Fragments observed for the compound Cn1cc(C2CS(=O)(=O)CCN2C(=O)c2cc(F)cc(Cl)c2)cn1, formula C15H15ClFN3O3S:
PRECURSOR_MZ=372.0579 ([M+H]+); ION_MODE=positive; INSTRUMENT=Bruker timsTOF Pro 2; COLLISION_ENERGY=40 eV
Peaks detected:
156.9852 100
128.9903 9
200.0276 7
95.0604 7
108.0682 6
135.0918 6
372.0578 5
109.0759 4
107.0606 3
171.0219 3
